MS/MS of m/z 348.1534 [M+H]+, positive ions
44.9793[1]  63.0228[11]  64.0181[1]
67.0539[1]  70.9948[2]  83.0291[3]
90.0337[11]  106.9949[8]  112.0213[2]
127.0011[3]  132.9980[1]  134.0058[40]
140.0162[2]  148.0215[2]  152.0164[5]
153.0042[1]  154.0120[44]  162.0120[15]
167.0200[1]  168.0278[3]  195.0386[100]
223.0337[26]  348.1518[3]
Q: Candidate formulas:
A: C8H20F3N9OS (-0.7 ppm), C18H22FN3OS (-1.8 ppm), C20H23ClFNO (+2.6 ppm), C11H19F2N9S (+2.6 ppm); 29 CHNOPSFCl formulas within 5 ppm
Q: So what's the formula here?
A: C18H22FN3OS
Q: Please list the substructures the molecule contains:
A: amide; benzene ring; thiazole; aryl fluoride
Q: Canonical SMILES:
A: c1(F)cccc2sc(N(C)CC(=O)NCCC3=CCCCC3)nc12
Q: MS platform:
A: Orbitrap ID-X, MSn scans merged into one pseudo-MS2
Q: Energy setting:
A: stepped or merged NCE 20/30/40/60
